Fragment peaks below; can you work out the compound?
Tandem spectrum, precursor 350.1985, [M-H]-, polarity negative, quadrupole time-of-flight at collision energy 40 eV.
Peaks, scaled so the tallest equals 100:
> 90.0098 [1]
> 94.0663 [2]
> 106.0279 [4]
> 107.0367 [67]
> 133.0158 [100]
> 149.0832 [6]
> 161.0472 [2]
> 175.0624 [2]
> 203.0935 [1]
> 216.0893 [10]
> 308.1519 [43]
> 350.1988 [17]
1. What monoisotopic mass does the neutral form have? 351.2059
2. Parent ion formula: C20H24N5O-
3. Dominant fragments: 308.1519 C17H18N5O-, 216.0893 C10H10N5O-, 149.0832 C7H9N4-, 133.0158 C5HN4O-, 107.0367 C4H3N4-
4. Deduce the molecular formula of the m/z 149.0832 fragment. C7H9N4-
5. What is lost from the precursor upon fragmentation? C3H6 (propene) to 308.1519
6. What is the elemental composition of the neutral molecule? C20H25N5O
7. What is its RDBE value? 11
8. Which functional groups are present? amide; tertiary amine; nitrile; benzene ring; piperidine; pyrazole
9. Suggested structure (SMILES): CC(C)n1cc(C#N)c(NC(=O)C2CCCN(Cc3ccccc3)C2)n1
